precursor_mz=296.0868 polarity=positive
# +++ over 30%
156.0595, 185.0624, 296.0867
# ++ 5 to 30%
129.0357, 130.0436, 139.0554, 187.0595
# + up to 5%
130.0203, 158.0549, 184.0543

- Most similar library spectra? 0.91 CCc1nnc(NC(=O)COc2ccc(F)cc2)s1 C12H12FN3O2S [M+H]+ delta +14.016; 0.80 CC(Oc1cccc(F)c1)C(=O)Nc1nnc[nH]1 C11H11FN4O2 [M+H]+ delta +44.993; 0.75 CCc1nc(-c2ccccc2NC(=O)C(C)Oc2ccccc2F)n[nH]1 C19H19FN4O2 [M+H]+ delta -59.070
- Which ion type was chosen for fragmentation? [M+H]+
- Which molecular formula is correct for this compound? C13H14FN3O2S
- Major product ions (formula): 184.0543 C7H10N3OS+, 156.0595 C6H10N3S+, 139.0554 C8H8FO+, 130.0436 C4H8N3S+
- Give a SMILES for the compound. CCc1nnc(NC(=O)C(C)Oc2ccc(F)cc2)s1
- Which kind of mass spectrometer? Bruker timsTOF Pro 2
- Collision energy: 20 eV
- CCS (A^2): 169.3
